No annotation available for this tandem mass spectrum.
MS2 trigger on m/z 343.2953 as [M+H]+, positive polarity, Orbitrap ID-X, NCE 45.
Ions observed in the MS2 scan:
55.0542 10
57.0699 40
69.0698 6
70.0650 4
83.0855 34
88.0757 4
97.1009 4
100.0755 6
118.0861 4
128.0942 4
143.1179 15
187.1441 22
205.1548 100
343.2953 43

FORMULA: C19H38N2O3
SMILES: CC(C)(C)C1CCC(OCC(O)CN2CCN(CCO)CC2)CC1
